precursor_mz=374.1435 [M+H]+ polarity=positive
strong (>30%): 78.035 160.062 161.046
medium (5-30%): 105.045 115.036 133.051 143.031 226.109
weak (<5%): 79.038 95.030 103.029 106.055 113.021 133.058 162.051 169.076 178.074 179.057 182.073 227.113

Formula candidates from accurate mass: C11H28N5O3PS2 (-2.4 ppm), C18H17F2N5O2 (+3.2 ppm), C15H23F4NO3S (+7.4 ppm), C11H25Cl2N7O3 (-9.0 ppm), C16H16F5N5 (+9.7 ppm); 87 CHNOPSFCl formulas within 10 ppm
Molecular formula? C18H17F2N5O2
Give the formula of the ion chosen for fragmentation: C18H18F2N5O2+
What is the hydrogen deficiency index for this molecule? 12
Resolved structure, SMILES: Cn1nnc2c(C(=O)NC3CCCC3Oc3cc(F)cc(F)c3)ccnc21
Which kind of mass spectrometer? Bruker timsTOF Pro 2
Collision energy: 60 eV
CCS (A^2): 180.2
